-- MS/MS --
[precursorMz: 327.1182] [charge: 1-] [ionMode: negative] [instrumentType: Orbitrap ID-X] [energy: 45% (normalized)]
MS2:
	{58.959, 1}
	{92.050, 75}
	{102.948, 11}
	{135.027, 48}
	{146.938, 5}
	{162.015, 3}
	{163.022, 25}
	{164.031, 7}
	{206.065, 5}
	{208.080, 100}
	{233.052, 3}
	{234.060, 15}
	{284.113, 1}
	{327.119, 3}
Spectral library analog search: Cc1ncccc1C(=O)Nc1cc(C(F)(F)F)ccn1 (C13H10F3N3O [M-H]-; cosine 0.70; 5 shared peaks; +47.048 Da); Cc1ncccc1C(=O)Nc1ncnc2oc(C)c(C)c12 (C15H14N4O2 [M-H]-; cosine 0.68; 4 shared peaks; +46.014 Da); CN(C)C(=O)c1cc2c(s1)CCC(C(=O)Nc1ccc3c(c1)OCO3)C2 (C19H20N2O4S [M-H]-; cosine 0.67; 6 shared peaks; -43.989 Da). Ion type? [M-H]-. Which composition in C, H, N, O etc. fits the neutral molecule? C18H20N2O2S. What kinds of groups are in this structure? amide, benzene ring, thiophene. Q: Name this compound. N2,N2-DIMETHYL-N5-PHENYL-4,5,6,7-TETRAHYDRO-1-BENZOTHIOPHENE-2,5-DICARBOXAMIDE. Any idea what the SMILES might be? CN(C)C(=O)c1cc2c(s1)CCC(C(=O)Nc1ccccc1)C2.
